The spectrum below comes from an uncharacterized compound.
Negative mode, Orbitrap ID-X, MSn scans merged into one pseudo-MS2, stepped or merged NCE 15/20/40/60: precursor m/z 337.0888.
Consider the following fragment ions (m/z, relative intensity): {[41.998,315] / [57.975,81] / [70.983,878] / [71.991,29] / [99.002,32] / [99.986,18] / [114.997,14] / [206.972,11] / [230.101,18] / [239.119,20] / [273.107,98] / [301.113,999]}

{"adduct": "[M+Cl]-", "formula": "C15H18N4OS", "smiles": "Cc1ccc(C)c(C2CCCN2C(=O)Nc2cnns2)c1"}
